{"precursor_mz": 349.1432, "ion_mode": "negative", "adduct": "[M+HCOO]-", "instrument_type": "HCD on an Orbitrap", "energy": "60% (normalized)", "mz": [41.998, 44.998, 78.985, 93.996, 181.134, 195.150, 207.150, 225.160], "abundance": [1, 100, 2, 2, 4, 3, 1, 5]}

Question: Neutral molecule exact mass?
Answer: 304.1457
Question: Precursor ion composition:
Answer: C14H25N2O6S-
Question: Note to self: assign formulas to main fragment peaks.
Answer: 225.160 C12H21N2O2-, 181.134 C10H17N2O-
Question: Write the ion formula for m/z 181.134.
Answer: C10H17N2O-
Question: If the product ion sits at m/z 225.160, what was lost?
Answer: C2H4O4S
Question: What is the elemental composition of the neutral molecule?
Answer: C13H24N2O4S
Question: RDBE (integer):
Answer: 3
Question: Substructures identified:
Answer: amide; sulfonamide; piperidine
Question: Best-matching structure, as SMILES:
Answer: O=S(C)(=O)N1CCCC(NC(=O)C2CCOC(C)C2)C1
